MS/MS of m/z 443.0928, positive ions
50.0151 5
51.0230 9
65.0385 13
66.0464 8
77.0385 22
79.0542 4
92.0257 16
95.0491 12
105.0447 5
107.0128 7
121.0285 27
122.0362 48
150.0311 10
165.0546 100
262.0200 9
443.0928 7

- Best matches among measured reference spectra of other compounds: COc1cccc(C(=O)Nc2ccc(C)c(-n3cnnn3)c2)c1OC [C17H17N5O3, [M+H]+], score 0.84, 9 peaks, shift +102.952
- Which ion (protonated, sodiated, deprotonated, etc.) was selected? [M+H]+
- Formula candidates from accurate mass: C17H17F2N4O6P (+0.3 ppm), C21H19ClN4O3S (-2.5 ppm), C18H19F5O5S (-4.1 ppm); 173 CHNOPSFCl formulas within 5 ppm
- Deduce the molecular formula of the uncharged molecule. C21H19ClN4O3S
- Precursor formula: C21H20ClN4O3S+
- What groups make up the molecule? amide, methoxy, benzene ring, thiazole, aryl chloride
- Structure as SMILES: COc1cccc(C(=O)NCCc2csc3nc(-c4ccc(Cl)cc4)nn23)c1OC
- Which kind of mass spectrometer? Orbitrap ID-X, MSn scans merged into one pseudo-MS2
- Energy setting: NCE 20/30/40/60 merged
